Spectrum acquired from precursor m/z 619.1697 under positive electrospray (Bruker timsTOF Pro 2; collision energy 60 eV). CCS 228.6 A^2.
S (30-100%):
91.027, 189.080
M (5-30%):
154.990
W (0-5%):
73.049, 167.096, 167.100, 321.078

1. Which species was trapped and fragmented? [2M+Na]+
2. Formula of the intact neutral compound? C12H15FN4O2S
3. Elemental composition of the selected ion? C24H30F2N8NaO4S2+
4. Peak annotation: 91.027 C3H4N2Na+
5. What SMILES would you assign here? CCCNc1cccc(F)c1NS(=O)(=O)c1c[nH]cn1
